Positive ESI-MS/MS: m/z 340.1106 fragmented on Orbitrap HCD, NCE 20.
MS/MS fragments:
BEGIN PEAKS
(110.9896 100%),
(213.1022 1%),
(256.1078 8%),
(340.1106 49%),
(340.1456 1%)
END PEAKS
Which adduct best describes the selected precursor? [M+H]+. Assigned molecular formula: C18H17N3O2S. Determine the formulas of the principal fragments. 256.1078 C14H14N3O2+, 110.9896 C5H3OS+. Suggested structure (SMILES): Cc1noc(C2CN(C(=O)c3cccs3)CC2c2ccccc2)n1.
